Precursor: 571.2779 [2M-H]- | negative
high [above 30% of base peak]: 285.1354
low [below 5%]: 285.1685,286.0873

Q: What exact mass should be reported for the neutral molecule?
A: 286.1430
Q: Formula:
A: C15H18N4O2
Q: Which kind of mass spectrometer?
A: Bruker timsTOF Pro 2
Q: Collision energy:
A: 20 eV
